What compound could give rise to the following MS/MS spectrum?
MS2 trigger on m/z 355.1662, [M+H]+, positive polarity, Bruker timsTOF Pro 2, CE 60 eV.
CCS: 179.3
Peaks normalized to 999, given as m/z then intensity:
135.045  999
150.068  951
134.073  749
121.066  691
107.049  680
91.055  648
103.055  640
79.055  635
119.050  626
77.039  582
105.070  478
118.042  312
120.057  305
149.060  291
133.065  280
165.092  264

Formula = C20H22N2O4
Smiles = COc1ccc(CCN(C)C(=O)COc2cccc(C#N)c2)cc1OC
